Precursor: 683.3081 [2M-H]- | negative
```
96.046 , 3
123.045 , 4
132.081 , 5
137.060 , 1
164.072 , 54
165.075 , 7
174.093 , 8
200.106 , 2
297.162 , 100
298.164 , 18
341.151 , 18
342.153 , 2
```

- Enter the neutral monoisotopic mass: 342.1580
- Proposed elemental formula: C19H22N2O4
- Annotate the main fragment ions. 341.151 C19H21N2O4-, 297.162 C18H21N2O2-, 174.093 C11H12NO-, 164.072 C9H10NO2-, 132.081 C9H10N-
- Unsaturation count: 10
- Notes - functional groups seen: carboxylic acid; amide; benzene ring
- Any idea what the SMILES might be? Cc1noc(C)c1C(C)CC(=O)N1CCC(C(=O)O)c2ccccc21
- Which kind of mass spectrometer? Bruker timsTOF Pro 2
- CE: stepped 20/40/60 eV
- CCS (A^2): 257.4
